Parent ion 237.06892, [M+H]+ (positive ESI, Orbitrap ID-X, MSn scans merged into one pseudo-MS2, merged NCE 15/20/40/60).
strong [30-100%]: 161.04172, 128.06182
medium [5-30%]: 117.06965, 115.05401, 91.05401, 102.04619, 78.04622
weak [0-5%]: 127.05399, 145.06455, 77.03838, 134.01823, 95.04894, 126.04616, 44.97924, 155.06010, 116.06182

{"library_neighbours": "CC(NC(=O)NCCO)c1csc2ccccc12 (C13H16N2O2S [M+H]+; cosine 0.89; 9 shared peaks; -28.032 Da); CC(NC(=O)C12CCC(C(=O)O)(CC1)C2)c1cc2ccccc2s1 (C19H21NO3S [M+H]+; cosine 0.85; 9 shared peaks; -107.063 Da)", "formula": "C11H12N2O2S", "fragments": "161.04172 C10H9S+", "diagnostic_ions": "77.03838 = phenyl", "class": "Organoheterocyclic compounds > Benzothiophenes > 1-benzothiophenes", "smiles": "CC(c1cc2ccccc2s1)N(O)C(N)=O", "name": "Zileuton"}
